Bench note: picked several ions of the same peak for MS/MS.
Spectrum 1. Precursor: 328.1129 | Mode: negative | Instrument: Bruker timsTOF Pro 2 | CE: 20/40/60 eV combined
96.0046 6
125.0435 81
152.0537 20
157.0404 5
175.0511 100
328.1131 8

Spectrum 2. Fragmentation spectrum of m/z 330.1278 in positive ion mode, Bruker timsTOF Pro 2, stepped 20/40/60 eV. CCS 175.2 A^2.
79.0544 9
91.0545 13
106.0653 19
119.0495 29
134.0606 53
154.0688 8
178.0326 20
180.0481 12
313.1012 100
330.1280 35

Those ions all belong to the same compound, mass 329.1202 from 328.1129 as [M-H]-, 329.1205 from 330.1278 as [M+H]+.
1. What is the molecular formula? C17H19N3O2S
2. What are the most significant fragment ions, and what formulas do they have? from the [M+H]+ precursor, 313.1012 C17H17N2O2S+; 178.0326 C9H8NOS+; 134.0606 C8H8NO+; 119.0495 C8H7O+; 106.0653 C7H8N+
3. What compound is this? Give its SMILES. C1(c2ncsc2C(=O)NCc2cccc(C(N)=O)c2)CCCC1
